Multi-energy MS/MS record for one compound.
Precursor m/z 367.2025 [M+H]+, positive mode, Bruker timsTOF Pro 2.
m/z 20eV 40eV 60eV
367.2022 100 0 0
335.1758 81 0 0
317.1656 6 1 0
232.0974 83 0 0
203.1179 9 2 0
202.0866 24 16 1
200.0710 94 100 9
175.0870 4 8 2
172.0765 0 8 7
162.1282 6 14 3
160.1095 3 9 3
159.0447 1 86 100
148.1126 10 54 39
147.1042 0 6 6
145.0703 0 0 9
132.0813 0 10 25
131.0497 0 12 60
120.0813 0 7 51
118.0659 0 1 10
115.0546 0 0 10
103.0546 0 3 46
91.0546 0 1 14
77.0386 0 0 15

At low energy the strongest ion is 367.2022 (C22H27N2O3+), but at high energy 159.0447 (C10H7O2+) outgrows it.
formula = C22H26N2O3
smiles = CCN(CCNC(=O)c1oc2ccccc2c1COC)c1cccc(C)c1
